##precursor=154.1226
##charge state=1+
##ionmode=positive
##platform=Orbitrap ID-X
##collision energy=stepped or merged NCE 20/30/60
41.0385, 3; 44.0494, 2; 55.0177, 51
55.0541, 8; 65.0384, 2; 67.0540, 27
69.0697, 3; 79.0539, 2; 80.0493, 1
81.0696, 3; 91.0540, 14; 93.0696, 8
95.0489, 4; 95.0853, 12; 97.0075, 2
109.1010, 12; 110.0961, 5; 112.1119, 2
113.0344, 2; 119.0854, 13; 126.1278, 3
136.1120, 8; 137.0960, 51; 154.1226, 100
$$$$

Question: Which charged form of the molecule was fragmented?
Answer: [M+H-H2O]+
Question: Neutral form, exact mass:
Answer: 171.1259
Question: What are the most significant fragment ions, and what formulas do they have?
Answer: 137.0960 C9H13O+, 67.0540 C5H7+, 55.0177 C3H3O+
Question: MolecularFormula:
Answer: C9H17NO2
Question: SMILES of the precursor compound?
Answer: NCC1(CC(=O)O)CCCCC1
Question: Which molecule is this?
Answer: gabapentin
